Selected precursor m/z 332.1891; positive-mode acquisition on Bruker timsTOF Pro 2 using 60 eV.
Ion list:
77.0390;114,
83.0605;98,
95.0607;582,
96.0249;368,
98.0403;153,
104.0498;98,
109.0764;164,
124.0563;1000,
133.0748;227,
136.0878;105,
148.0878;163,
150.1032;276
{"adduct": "[M+H]+", "formula": "C17H22FN5O", "name": "(5R,6R)-5-{[1-(5-fluoropyridin-3-yl)ethyl]amino}-1-methyl-6-(1-methyl-1H-pyrazol-5-yl)piperidin-2-one", "smiles": "CN1C(=O)CCC(NC(C)c2cncc(F)c2)C1c1ccnn1C"}
